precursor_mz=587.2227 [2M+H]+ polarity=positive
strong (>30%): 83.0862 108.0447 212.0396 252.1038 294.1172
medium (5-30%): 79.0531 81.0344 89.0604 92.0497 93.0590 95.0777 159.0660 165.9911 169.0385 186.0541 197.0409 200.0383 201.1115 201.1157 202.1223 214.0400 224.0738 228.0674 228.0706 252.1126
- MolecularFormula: C15H19NO3S
- Structure, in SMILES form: CCS(=O)(=O)c1ccc(NC(=O)CC2C=CCC2)cc1
- Instrument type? Bruker timsTOF Pro 2
- Collision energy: 60 eV
- CCS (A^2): 239.8
